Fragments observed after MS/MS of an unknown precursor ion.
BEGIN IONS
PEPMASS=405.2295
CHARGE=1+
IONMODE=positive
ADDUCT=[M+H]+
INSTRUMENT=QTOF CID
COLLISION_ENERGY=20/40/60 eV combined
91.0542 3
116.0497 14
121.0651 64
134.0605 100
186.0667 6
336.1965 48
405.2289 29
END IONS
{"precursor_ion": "C24H29N4O2+", "fragments": "336.1965 C22H26NO2+, 186.0667 C10H8N3O+, 134.0605 C8H8NO+, 121.0651 C8H9O+, 116.0497 C8H6N+", "formula": "C24H28N4O2", "smiles": "COc1ccc(C2(CNC(=O)c3ccccc3Cn3cncn3)CCCCC2)cc1"}
